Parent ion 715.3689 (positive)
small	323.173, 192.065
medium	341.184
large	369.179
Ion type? [2M+Na]+
State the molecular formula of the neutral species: C19H26N2O4
Annotation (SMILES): COc1ccccc1CN(C(=O)CN1CCCCC(O)C1=O)C1CC1
Instrument: Bruker timsTOF Pro 2
Which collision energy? 60 eV
CCS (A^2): 258.4
